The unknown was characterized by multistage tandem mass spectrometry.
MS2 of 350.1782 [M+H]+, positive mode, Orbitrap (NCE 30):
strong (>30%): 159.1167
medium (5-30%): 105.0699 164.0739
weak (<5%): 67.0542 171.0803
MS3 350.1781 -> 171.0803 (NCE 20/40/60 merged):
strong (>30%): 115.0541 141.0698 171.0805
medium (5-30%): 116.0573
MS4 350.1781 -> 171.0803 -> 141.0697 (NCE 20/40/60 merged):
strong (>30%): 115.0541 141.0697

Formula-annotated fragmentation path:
C19H28NO3S+ -(C7H17NO2S)-> C12H11O+ -(CH2O)-> C11H9+
Formula: C19H27NO3S
Smiles: Cc1cccc(C2(C(=O)N3CCCC(S(C)(=O)=O)C3)CCCC2)c1
